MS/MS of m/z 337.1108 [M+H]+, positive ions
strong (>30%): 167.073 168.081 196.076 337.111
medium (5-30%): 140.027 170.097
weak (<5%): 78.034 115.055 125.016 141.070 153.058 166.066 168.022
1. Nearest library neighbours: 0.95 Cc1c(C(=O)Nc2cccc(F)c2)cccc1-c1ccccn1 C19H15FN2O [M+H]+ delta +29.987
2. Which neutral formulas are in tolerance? C20H17ClN2O (+1.7 ppm), C10H18ClFN8S (-3.7 ppm), C13H16N6O3S (+9.1 ppm); 85 CHNOPSFCl formulas within 10 ppm
3. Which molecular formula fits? C20H17ClN2O
4. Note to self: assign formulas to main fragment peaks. 196.076 C13H10NO+; 170.097 C12H12N+; 168.081 C12H10N+; 167.073 C12H9N+; 140.027 C7H7ClN+
5. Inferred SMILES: Cc1cc(Cl)ccc1NC(=O)c1cccc(-c2ccccn2)c1C
6. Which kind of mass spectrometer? Bruker timsTOF Pro 2
7. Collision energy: 20/40/60 eV combined
8. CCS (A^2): 188.0
